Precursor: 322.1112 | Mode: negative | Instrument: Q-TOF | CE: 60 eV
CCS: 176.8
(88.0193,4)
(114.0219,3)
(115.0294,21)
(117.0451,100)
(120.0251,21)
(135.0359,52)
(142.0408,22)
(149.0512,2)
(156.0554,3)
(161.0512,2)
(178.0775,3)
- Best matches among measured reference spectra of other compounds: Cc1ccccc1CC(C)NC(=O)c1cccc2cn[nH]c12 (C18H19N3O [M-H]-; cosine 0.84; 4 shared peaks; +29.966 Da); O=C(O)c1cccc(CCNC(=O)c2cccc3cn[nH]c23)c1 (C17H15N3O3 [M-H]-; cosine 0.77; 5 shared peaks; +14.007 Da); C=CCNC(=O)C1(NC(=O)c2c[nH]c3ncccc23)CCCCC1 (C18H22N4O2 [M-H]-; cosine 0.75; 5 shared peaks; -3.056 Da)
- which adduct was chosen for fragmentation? [M-H]-
- What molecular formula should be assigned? C17H14FN5O
- RDBE: 13
- Key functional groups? amide; aniline nitrogen; nitrile; benzene ring; pyridine; aryl fluoride
- Structure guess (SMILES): N#Cc1c(F)cccc1NCCNC(=O)c1c[nH]c2ncccc12
- Compound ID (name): N-{2-[(2-cyano-3-fluorophenyl)amino]ethyl}-1H-pyrrolo[2,3-b]pyridine-3-carboxamide
